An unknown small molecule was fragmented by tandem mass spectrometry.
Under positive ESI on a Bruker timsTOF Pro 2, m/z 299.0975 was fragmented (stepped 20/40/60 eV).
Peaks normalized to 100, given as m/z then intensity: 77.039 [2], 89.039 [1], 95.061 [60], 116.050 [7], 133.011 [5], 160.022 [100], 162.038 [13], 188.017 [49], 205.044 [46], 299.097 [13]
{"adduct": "[M+H]+", "formula": "C15H14N4OS", "groups": "amide, benzene ring, pyrazole, thiazole", "smiles": "Cc1cc(CNC(=O)c2cnc(-c3ccccc3)s2)[nH]n1"}
